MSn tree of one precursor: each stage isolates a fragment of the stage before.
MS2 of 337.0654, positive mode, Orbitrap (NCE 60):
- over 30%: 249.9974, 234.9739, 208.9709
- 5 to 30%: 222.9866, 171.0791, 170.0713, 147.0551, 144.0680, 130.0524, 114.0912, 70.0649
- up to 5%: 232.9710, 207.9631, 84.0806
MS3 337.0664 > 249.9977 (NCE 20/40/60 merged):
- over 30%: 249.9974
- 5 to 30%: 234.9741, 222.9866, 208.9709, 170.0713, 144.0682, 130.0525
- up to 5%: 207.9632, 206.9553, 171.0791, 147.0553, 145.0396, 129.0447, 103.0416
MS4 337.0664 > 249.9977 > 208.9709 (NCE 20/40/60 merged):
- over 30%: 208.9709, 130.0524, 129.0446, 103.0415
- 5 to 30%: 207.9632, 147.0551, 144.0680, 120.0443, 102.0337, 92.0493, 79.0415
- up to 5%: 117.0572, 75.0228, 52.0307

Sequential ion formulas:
C14H18BrN4O+ -(C4H9NO)-> C10H9BrN3+ -(C2H3N)-> C8H6BrN2+
Q: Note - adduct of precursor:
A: [M+H]+
Q: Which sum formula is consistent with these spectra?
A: C14H17BrN4O
Q: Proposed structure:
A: Brc1cnc(NCCN2CCOCC2)c2ncccc12
